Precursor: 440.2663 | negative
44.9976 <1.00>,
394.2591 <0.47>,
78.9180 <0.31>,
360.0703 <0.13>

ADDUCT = [M+HCOO]-
FORMULA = C23H33N5O
SMILES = Cc1nc2cc(NC(=O)C(CC(C)C)n3cccc3)ccc2n1CCCN(C)C
INSTRUMENT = Orbitrap ID-X
COLLISION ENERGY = 20% (normalized)
